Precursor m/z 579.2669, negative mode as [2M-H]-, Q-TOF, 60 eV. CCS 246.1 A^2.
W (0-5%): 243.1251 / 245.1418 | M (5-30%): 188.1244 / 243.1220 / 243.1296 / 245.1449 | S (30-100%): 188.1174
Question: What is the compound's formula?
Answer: C14H18N4O3
Question: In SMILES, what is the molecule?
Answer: Cn1nc(C(C)(C)C)c2cc(C(=O)NCC(=O)O)cnc21
